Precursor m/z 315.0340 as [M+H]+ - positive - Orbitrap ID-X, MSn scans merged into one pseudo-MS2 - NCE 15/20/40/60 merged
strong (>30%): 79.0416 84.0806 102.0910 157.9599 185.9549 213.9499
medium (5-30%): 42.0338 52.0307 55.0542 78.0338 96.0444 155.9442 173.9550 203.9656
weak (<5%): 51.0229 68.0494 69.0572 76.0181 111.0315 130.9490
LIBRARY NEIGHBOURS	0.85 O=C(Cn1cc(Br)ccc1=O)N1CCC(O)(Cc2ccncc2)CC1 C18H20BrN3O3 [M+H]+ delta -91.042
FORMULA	C12H15BrN2O3
NAME	5-bromo-1-[2-(3-ethyl-3-hydroxyazetidin-1-yl)-2-oxoethyl]-1,2-dihydropyridin-2-one
SMILES	CCC1(O)CN(C(=O)Cn2cc(Br)ccc2=O)C1
